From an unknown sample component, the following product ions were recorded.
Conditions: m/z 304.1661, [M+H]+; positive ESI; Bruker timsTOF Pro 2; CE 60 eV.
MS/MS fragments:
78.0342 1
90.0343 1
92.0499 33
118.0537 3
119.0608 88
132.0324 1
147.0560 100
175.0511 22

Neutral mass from [M+H]+: 304.1661 - 1.0073 = 303.1588 Da.
Entry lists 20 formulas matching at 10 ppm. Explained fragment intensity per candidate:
C16H21N3O3 +1.8 ppm, 100%
C14H26NO4P -3.7 ppm, 99%
C15H26ClNO3 -4.3 ppm, 86%
C14H18FN7 -6.4 ppm, 91%
Rather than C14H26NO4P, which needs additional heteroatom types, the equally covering C16H21N3O3 is selected (+1.8 ppm, RDBE 8).
Explaining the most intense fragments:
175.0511 C9H7N2O2+, loss of C7H15NO
147.0560 C8H7N2O+, loss of C8H15NO2
119.0608 C7H7N2+, loss of C9H15NO3
92.0499 C6H6N+, loss of C10H16N2O3
Substructure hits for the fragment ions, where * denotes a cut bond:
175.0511 *C(=O)c1ccc2c(c1)[nH]c(=O)n2C
147.0560 *c1ccc2c(c1)[nH]c(=O)n2C
This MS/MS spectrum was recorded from CCN(CC1CCCO1)C(=O)c1ccc2c(c1)[nH]c(=O)n2C, which has the formula C16H21N3O3.
